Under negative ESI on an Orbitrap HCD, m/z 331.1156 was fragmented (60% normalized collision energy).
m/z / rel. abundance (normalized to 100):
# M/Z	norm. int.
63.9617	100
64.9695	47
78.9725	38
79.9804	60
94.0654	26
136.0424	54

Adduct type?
[M-H]-
Monoisotopic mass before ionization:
332.1228
Write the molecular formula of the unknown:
C14H24N2O3S2
What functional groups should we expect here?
tertiary amine, sulfonamide, thioether, furan
Can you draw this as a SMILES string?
CC(C)CS(=O)(=O)NCC(c1ccoc1)N1CCSCC1
